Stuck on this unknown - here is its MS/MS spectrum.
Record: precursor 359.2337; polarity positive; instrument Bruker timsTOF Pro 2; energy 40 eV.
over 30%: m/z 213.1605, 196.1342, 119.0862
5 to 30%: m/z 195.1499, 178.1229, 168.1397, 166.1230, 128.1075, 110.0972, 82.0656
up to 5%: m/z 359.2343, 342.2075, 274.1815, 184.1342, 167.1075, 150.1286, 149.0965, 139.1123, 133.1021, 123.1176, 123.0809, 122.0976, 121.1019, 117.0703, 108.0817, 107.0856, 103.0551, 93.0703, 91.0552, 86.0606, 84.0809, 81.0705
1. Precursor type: [M+H]+
2. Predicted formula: C21H30N2O3
3. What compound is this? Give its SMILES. CCc1cccc(CC(=O)N2CCC(CC3OCCC3C(N)=O)CC2)c1
4. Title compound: (2R,3R)-2-({1-[2-(3-ethylphenyl)acetyl]piperidin-4-yl}methyl)oxolane-3-carboxamide
